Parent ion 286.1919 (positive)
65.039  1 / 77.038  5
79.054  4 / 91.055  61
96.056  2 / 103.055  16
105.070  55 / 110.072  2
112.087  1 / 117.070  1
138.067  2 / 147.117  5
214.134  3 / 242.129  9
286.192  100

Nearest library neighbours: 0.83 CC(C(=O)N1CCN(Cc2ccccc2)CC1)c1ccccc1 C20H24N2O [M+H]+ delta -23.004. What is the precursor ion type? [M+H]+. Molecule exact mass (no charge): 285.1841. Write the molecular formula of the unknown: C17H23N3O. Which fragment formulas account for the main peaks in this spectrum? 242.129 C14H16N3O+; 147.117 C11H15+; 77.038 C6H5+. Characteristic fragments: 77.038 = phenyl. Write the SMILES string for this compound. CCn1cc(NC(=O)C(CC)(CC)c2ccccc2)cn1. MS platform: Bruker timsTOF Pro 2. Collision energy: stepped 20/40/60 eV. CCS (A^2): 177.0.
